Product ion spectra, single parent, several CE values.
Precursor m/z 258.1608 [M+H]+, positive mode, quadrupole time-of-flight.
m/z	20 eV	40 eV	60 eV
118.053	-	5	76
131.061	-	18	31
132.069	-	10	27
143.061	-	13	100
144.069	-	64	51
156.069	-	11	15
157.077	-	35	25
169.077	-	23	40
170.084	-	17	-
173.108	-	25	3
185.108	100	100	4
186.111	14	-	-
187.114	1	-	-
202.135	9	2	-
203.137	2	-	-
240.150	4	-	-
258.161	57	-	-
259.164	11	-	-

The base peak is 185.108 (C12H13N2+) when the collision energy is low and 143.061 (C9H7N2+) when it is high.
{"fragments": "185.108 C12H13N2+, 173.108 C11H13N2+, 170.084 C11H10N2+, 169.077 C11H9N2+, 157.077 C10H9N2+, 156.069 C10H8N2+, 144.069 C9H8N2+, 143.061 C9H7N2+", "formula": "C15H19N3O", "smiles": "C=CCn1c(CCNC(=O)CC)nc2ccccc21", "name": "N-{2-[1-(prop-2-en-1-yl)-1H-1,3-benzodiazol-2-yl]ethyl}propanamide"}
